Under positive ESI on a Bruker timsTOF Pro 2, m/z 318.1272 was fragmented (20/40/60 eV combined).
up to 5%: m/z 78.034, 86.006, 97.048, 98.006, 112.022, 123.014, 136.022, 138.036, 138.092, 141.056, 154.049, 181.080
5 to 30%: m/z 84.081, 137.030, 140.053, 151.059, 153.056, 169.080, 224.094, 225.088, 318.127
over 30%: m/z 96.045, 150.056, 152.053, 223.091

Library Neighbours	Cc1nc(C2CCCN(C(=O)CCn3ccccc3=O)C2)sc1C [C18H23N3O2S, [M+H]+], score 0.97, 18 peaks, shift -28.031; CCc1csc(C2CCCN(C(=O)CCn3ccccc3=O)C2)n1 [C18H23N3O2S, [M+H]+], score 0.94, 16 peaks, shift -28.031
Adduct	[M+H]+
Neutral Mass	317.1198
Formula	C16H19N3O2S
Rdbe	9
Smiles	O=C(CCn1ccccc1=O)N1CCCC(c2nccs2)C1
